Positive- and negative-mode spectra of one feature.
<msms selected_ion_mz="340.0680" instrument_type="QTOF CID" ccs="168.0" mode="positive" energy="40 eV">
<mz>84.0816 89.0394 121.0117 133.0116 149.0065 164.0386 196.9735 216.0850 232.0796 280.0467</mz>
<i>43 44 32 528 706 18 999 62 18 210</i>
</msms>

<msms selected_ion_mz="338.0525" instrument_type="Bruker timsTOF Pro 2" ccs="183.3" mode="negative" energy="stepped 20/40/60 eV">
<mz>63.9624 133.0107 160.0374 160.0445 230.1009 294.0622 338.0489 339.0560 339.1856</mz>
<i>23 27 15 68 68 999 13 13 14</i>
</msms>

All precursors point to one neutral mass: 339.0607 from 340.0680 as [M+H]+, 339.0598 from 338.0525 as [M-H]-.
1. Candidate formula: C15H17NO4S2
2. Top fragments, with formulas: from the [M+H]+ precursor, 280.0467 C13H14NO2S2+, 196.9735 C8H5O2S2+, 133.0116 C8H5S+, 84.0816 C5H10N+
3. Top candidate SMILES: c1cccc2c(S(=O)(=O)N3CCCCC3CC(=O)O)csc12
4. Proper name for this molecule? 2-[1-(1-benzothiophene-3-sulfonyl)piperidin-2-yl]acetic acid
